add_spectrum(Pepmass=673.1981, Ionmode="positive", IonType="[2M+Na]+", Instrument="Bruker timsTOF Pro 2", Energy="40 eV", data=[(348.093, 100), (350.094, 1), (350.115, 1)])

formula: C15H14F3N3O2
